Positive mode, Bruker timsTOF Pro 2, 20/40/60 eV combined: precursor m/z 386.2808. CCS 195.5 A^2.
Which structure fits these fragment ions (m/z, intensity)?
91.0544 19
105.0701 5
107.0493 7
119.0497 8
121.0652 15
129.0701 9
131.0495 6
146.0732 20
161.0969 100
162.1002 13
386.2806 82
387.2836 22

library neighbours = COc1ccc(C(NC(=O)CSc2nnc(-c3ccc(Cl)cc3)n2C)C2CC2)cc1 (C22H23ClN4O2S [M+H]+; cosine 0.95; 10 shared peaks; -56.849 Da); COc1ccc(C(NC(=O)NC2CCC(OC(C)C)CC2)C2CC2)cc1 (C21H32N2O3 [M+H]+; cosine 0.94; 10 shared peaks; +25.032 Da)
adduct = [M+H]+
formula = C23H35N3O2
precursor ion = C23H36N3O2+
fragments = 161.0969 C11H13O+; 129.0701 C10H9+; 121.0652 C8H9O+; 119.0497 C8H7O+; 91.0544 C7H7+
diagnostic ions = 91.0544 = benzyl/tropylium
smiles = COc1ccc(C(NC(=O)CN2CCN(C3CCC3)CC(C)C2)C2CC2)cc1
